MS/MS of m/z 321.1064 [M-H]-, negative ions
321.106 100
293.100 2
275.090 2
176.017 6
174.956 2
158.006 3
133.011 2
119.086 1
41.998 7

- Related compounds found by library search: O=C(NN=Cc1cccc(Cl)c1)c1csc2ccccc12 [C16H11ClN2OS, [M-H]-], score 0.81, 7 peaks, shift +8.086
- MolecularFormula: C19H18N2OS
- formula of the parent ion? C19H17N2OS-
- Identity: N'-(mesitylmethylene)-1-benzothiophene-3-carbohydrazide
- What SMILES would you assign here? Cc1cc(C)c(C=NNC(=O)c2csc3ccccc23)c(C)c1
- Instrument: Orbitrap ID-X
- Which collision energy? NCE 20
